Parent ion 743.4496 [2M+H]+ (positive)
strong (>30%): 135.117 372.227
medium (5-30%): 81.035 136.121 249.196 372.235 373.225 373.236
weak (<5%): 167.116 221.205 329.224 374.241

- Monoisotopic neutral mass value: 371.2209
- Candidate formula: C21H29N3O3
- Assigned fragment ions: 372.227 C21H30N3O3+; 249.196 C15H25N2O+; 135.117 C10H15+; 81.035 C5H5O+
- Which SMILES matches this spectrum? O=C(NCc1ccco1)N1CCN(C(=O)C23CC4CC(CC(C4)C2)C3)CC1
- Which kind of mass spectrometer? Bruker timsTOF Pro 2
- CE: 20/40/60 eV combined
- CCS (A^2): 275.1
